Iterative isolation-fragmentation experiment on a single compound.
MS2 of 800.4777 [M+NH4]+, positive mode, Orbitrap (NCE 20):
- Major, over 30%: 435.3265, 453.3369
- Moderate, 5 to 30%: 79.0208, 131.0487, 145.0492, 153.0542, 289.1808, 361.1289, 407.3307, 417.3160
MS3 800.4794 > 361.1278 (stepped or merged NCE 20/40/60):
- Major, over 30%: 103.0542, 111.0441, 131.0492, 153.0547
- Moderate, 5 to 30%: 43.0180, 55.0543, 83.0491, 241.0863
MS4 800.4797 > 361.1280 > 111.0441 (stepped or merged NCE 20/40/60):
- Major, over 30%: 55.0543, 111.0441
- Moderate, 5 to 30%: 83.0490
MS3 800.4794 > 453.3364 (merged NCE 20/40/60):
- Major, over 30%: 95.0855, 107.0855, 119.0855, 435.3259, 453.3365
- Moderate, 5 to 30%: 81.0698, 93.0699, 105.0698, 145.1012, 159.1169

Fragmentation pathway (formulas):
C41H70NO14+ -(C11H25NO11)-> C30H45O3+
{"formula": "C41H66O14", "class": "Lipids and lipid-like molecules > Steroids and steroid derivatives > Steroidal glycosides", "smiles": "CC(=CCCC(C)C1CC(O)C2(C)C3CCC4C(C)(C)C(OC5OCC(O)C(O)C5OC5OC(CO)C(O)C(O)C5O)CCC45CC35CC(O)C12C)C(=O)O"}
